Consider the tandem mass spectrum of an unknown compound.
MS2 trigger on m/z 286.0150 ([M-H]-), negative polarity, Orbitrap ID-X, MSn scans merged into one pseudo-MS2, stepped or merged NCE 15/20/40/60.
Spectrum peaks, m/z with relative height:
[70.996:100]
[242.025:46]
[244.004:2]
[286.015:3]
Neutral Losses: CO2 (carbon dioxide) to 242.025
Formula: C12H8F3NO2S
Smiles: OC(=O)Cc1csc(-c2cccc(C(F)(F)F)c2)n1
